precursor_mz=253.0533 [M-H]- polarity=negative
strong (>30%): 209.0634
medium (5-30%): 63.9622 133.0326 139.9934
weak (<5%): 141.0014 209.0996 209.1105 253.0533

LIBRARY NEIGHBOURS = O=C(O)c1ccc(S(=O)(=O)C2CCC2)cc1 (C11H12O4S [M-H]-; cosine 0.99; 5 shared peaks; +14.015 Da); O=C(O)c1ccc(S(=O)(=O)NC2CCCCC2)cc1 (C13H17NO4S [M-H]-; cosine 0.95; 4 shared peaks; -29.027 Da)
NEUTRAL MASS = 254.0613
CANDIDATE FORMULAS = C5H9ClF2N8 (-0.4 ppm), C7H15ClN4O2S (+0.6 ppm), C10H16F2OS2 (-1.9 ppm), C12H14O4S (-2.8 ppm); 10 CHNOPSFCl formulas within 5 ppm
FORMULA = C12H14O4S
FRAGMENTS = 209.0634 C11H13O2S-; 139.9934 C6H4O2S-; 63.9622 O2S-
NEUTRAL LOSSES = CO2 (carbon dioxide) to 209.0634
SMILES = O=C(O)c1ccc(S(=O)(=O)C2CCCC2)cc1
INSTRUMENT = Orbitrap ID-X
COLLISION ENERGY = 30% (normalized)
